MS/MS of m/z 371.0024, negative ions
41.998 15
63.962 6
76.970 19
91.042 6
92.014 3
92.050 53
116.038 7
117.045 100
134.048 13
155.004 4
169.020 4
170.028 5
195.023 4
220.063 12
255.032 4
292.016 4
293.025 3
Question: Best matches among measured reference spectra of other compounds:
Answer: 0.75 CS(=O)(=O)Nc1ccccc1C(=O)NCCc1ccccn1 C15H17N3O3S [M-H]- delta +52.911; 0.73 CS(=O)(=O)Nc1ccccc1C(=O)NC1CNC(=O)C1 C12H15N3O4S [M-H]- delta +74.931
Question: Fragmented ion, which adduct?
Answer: [M-H]-
Question: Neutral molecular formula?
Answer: C15H14Cl2N2O3S
Question: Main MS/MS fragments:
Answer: 220.063 C14H8N2O-; 134.048 C7H6N2O-; 117.045 C7H5N2-; 116.038 C7H4N2-; 92.050 C6H6N-; 91.042 C6H5N-; 76.970 CHO2S-; 41.998 CNO-
Question: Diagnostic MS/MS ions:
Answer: 41.998 = cyanate
Question: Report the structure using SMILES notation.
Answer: C(=O)(NCc1ccc(Cl)cc1Cl)c1ccc(NS(C)(=O)=O)cc1
Question: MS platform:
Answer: Orbitrap ID-X
Question: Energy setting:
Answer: NCE 60%
